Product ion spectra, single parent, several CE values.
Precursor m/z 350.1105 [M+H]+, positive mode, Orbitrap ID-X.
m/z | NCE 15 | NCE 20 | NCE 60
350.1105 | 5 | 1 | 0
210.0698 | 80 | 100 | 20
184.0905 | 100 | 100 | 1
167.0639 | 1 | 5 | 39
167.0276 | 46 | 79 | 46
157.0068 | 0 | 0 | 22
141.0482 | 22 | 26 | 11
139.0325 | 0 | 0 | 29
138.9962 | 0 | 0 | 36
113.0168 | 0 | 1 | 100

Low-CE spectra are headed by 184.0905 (C8H14N3S+); high-CE spectra are headed by 113.0168 (C4H5N2S+).
Formula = C15H19N5OS2
Smiles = O=C(Nc1nc(C2CC2)cs1)NC1CCN(c2nccs2)CC1
